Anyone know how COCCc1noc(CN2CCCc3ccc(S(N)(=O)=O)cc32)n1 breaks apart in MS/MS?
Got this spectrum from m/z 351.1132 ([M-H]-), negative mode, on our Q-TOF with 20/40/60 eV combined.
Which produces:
157.076:4 159.094:10 211.052:5 211.054:4 211.058:7 223.054:100 319.087:69 351.116:5
CCS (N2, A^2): 181.5
